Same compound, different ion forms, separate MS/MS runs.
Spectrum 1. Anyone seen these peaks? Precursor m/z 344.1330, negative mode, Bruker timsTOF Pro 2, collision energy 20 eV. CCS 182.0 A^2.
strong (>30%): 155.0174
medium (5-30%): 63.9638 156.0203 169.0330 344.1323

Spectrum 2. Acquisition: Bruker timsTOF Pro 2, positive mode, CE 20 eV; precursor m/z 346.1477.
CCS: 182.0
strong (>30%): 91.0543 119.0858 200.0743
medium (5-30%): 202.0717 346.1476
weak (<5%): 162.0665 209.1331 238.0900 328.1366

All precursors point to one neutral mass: 345.1403 from 344.1330 as [M-H]-, 345.1404 from 346.1477 as [M+H]+.
formula: C19H23NO3S
fragments: from the [M-H]- precursor, 169.0330 C8H9O2S-; 155.0174 C7H7O2S-; 63.9638 O2S-
smiles: O=S(=O)(CCNC(=O)C(CC)c1ccccc1)Cc1ccccc1
